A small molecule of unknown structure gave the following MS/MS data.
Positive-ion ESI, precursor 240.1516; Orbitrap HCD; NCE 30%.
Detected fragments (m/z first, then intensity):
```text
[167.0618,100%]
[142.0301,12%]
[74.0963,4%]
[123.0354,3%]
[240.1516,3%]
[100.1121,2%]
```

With [M+H]+ as the ion type, we get M = 240.1516 - 1.0073 = 239.1443.
Exam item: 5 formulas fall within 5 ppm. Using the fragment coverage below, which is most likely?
C9H19F2N3O2 -0.9 ppm, 6%
C14H22ClN +1.0 ppm, 6%
C10H23FNO2P -3.0 ppm, 6%
C12H18FN3O +3.9 ppm, 90%
The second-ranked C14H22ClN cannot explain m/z 123.0354, whereas C12H18FN3O assigns it as C6H4FN2+.
Since C12H18FN3O explains more fragment intensity than any rival, it was chosen (+3.9 ppm, RDBE 5).
Diagnostic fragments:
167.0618 C8H8FN2O+, loss of diethylamine (C4H11N)
74.0963 C4H12N+, loss of C8H7FN2O
Proposed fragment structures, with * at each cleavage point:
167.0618 *CCNC(=O)c1ccc(F)cn1
74.0963 *N(CC)CC
These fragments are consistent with Melanin probe-1, C12H18FN3O (C(C)N(CC)CCNC(=O)c1ccc(F)cn1).
